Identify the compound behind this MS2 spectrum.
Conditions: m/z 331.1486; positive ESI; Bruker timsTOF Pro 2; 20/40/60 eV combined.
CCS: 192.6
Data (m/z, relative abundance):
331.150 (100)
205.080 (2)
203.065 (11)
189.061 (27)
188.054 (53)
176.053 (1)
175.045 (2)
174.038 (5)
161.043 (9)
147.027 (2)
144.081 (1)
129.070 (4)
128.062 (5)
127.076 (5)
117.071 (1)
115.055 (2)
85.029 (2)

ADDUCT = [M+H]+
FORMULA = C18H22N2O2S
RDBE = 9
SMILES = Cc1ncsc1-c1ccc(CNC(=O)CCC2CCCO2)cc1
